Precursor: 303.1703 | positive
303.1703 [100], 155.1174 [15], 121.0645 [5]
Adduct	[M+H]+
Neutral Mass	302.1630
Formula	C17H22N2O3
Fragments	155.1174 C8H15N2O+, 121.0645 C8H9O+
Rdbe	8
Smiles	COc1ccc(CC(=O)NNC2=CC(=O)CC(C)(C)C2)cc1
Name	N'-(5,5-dimethyl-3-oxo-1-cyclohexen-1-yl)-2-(4-methoxyphenyl)acetohydrazide
Instrument	Orbitrap ID-X
Collision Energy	NCE 20
